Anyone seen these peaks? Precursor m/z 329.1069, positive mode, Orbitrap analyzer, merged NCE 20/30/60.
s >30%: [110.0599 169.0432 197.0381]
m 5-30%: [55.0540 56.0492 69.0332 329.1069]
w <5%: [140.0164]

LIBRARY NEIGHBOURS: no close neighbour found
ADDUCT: [M+H]+
FORMULA: C16H16N4O2S
SMILES: Cc1ccc(-c2noc(CSc3nc(=O)c(C)c(C)[nH]3)n2)cc1
